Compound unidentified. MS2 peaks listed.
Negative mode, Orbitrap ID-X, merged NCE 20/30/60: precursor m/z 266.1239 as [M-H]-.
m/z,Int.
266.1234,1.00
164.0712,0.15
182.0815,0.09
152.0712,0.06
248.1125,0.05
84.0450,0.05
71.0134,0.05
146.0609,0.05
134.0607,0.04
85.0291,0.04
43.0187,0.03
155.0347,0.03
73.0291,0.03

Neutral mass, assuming [M-H]-: 266.1239 + 1.0073 = 267.1312 Da.
We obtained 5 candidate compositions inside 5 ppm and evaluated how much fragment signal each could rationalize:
C9H16F3N5O +1.8 ppm, 20%
C10H21NO7 -2.3 ppm, 38%
C11H22FNO3S +2.7 ppm, 38%
C7H21N7S2 +4.5 ppm, 32%
Result: C10H21NO7 (-2.3 ppm, RDBE 1). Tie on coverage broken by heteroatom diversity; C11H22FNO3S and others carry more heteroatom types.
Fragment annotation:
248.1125 C10H18NO6-, loss of water (H2O)
182.0815 C9H12NO3-, loss of CH8O4
152.0712 C8H10NO2-, loss of C2H10O5
84.0450 C4H6NO-, loss of C6H14O6
71.0134 C3H3O2-, loss of C7H17NO5
Chemotaxonomic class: Organic oxygen compounds > Organooxygen compounds > Alcohols and polyols
The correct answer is voglibose, C10H21NO7, SMILES OCC(CO)NC1CC(O)(CO)C(O)C(O)C1O.
